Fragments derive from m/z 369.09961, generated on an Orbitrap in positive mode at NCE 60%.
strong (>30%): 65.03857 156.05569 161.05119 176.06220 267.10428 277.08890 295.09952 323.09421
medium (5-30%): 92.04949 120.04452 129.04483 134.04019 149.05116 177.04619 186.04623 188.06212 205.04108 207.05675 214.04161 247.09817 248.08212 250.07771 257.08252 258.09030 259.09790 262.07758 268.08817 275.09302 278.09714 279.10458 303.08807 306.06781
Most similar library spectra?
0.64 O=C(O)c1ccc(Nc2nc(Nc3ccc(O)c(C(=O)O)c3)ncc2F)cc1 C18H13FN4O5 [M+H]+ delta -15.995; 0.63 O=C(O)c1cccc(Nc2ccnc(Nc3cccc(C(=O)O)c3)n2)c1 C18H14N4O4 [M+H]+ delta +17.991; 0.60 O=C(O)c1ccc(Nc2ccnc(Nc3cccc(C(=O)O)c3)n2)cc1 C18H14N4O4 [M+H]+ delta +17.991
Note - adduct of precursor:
[M+H]+
Neutral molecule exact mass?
368.0921
So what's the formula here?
C18H13FN4O4
Which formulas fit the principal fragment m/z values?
323.09421 C17H12FN4O2+; 295.09952 C16H12FN4O+; 279.10458 C16H12FN4+; 277.08890 C16H10FN4+; 120.04452 C7H6NO+
Which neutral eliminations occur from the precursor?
CH2O2 (formic acid (or H2O + CO)) to 323.09421
Substructure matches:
carboxylic acid; aniline nitrogen; benzene ring; pyrimidine; aryl fluoride
2D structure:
O=C(O)c1ccc(Nc2nc(Nc3cccc(C(=O)O)c3)ncc2F)cc1
